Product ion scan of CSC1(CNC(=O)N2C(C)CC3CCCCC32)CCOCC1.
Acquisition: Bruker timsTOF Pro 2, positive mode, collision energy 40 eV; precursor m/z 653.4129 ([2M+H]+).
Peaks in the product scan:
strong (>30%): 166.123 327.209
medium (5-30%): 145.070 183.151 279.207
weak (<5%): 97.066
Ion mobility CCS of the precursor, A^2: 259.6
